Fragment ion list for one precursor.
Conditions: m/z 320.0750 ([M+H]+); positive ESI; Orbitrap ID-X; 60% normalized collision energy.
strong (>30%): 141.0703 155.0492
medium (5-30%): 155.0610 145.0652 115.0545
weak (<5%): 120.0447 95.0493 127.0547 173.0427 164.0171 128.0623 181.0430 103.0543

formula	C19H13NO2S
smiles	O=C(CSc1nc2ccccc2o1)c1ccc2ccccc2c1
name	2-[(Benzoxazole-2-ylthio)acetyl]naphthalene
